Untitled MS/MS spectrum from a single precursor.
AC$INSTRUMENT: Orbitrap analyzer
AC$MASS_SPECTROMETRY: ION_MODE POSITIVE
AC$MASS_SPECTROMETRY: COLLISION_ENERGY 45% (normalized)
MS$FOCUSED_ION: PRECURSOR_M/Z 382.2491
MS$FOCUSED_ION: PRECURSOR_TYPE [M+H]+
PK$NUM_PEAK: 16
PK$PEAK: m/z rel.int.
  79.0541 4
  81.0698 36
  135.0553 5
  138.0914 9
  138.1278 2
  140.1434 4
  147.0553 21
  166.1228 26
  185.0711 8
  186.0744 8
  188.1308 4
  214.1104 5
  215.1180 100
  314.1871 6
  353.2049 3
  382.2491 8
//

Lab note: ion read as [M+H]+, so M = 382.2491 - 1.0073 = 381.2418 Da.
16 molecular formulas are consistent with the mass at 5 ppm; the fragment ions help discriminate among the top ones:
C23H31N3O2 +0.5 ppm, 96%
C18H32ClN7 +2.8 ppm, 68%
C16H28FN9O +4.6 ppm, 90%
Assigning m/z 314.1871 as C18H24N3O2+ works for C23H31N3O2; the same peak has no subformula in C16H28FN9O.
Formula C23H31N3O2 matches the most product ion signal (+0.5 ppm, 10 rings plus double bonds).
Top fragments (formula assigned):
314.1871 C18H24N3O2+, loss of C5H8
215.1180 C13H15N2O+, loss of C10H17NO
185.0711 C11H9N2O+, loss of C12H23NO
166.1228 C10H16NO+, loss of C13H16N2O
147.0553 C8H7N2O+, loss of C15H25NO
138.0914 C8H12NO+, loss of C15H20N2O
81.0698 C6H9+, loss of C17H23N3O2
Fragment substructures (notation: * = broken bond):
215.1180 *C(=O)Nc1ccc(N2CC3CCC2C3)cc1
166.1228 *C(=O)N1CCC(C)(C2CC2)CC1
Taken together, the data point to CC1(C2CC2)CCN(C(=O)C(=O)Nc2ccc(N3CC4CCC3C4)cc2)CC1 (C23H31N3O2).
